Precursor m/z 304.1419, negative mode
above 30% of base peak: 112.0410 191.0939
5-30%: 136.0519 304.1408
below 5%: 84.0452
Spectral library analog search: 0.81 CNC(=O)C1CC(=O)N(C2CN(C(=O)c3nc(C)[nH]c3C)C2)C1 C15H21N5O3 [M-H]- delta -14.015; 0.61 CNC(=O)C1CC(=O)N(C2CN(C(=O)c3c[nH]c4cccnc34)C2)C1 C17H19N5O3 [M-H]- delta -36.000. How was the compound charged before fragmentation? [M-H]-. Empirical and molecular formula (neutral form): C14H19N5O3. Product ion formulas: 191.0939 C9H11N4O-, 136.0519 C6H6N3O-, 112.0410 C5H6NO2-. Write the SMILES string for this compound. N(C)C(=O)C1CC(=O)N(C2CN(C(=O)c3cn[nH]c3C)C2)C1. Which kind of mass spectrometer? Bruker timsTOF Pro 2. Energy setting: 20 eV. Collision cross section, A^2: 166.5.
